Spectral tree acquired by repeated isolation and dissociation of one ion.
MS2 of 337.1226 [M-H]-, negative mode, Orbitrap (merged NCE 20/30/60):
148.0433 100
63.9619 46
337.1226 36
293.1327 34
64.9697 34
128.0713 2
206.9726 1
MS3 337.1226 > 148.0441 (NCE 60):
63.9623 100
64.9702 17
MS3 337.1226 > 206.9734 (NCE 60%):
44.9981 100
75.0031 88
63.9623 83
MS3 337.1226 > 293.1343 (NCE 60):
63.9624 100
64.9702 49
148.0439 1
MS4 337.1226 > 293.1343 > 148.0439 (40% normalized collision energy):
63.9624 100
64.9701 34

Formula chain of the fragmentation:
C16H21N2O4S- -(C11H11NO2)-> C5H10NO2S-
C16H21N2O4S- -(CO2)-> C15H21N2O2S- -(C10H11N)-> C5H10NO2S-
1. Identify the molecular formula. C16H22N2O4S
2. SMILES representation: O=C(O)C1CCCN(S(=O)(=O)N(Cc2ccccc2)C2CC2)C1
